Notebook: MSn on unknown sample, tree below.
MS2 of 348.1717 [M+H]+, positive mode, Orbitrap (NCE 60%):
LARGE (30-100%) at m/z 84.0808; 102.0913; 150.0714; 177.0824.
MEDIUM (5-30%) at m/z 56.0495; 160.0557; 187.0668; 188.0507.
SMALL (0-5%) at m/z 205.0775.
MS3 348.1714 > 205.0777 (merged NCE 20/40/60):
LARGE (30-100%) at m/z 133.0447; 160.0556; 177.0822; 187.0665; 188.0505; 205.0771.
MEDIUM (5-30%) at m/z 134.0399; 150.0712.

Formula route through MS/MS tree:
C18H23FN3O3+ -(C7H13NO2)-> C11H10FN2O+
- Formula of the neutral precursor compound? C18H22FN3O3
- Inferred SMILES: CC(=O)NC(Cc1c[nH]c2cc(F)ccc12)C(=O)N1CCC(CO)C1
